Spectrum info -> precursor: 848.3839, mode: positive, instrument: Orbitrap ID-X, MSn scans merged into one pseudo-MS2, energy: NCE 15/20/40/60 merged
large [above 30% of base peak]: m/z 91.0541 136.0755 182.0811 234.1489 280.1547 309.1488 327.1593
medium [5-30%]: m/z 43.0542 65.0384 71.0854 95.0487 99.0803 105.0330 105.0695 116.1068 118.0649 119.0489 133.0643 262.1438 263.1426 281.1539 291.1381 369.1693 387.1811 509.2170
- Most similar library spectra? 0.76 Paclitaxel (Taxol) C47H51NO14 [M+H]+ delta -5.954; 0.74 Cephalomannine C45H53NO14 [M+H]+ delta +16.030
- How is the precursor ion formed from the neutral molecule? [M+H]+
- Deduce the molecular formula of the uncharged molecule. C46H57NO14
- Can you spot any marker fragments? 105.0330 = benzoyl, 91.0541 = benzyl/tropylium
- Which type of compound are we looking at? Prenol lipids
- What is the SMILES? CCCCCC(=O)NC(c1ccccc1)C(O)C(=O)OC1CC2(O)C(OC(=O)c3ccccc3)C3C4(OC(C)=O)COC4CC(O)C3(C)C(=O)C(OC(C)=O)C(=C1C)C2(C)C
- Substance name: Taxol C
- Genus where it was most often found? Taxus
